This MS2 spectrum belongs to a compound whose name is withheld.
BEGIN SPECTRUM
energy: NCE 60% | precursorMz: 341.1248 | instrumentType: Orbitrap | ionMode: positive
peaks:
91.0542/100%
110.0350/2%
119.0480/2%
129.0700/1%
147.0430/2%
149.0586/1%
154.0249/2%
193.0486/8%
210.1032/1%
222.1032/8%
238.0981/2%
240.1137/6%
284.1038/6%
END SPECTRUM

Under [M+H]+, neutral M equals 341.1248 - 1.0073 = 340.1175 Da.
Candidates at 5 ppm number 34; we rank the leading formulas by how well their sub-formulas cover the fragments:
C17H16N4O4 +1.1 ppm, 100%
C14H17FN4O5 -2.3 ppm, 100%
C11H17N8O3P +4.1 ppm, 100%
C15H18F2N4OS +1.7 ppm, 99%
Parsimony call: C17H16N4O4 (+1.1 ppm, RDBE 12) beats C14H17FN4O5, which covers the fragments equally but needs more heteroatom kinds.
Observed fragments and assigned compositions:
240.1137 C14H14N3O+, loss of C3H3NO3
222.1032 C14H12N3+, loss of C3H5NO4
91.0542 C7H7+, loss of C10H10N4O4; benzyl/tropylium
Fragment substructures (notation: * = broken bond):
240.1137 *c1c(=O)cc(CCc2ccccc2)n2[nH]cnc12
91.0542 *Cc1ccccc1
Confirmed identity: Enarodustat, C17H16N4O4, O=C(O)CNC(=O)c1c(=O)cc(CCc2ccccc2)n2[nH]cnc12
